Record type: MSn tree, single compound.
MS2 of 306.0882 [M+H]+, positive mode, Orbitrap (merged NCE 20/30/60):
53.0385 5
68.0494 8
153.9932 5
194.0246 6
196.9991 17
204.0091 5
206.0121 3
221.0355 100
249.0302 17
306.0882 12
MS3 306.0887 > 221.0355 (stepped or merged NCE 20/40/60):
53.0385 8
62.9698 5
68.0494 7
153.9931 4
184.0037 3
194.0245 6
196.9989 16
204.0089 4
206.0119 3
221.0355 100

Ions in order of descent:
C12H15F3N3OS+ -(C4H7NO)-> C8H8F3N2S+
Suggest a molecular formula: C12H14F3N3OS. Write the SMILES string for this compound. O=C(NC1CC1)C1CCCN1c1ncc(C(F)(F)F)s1.
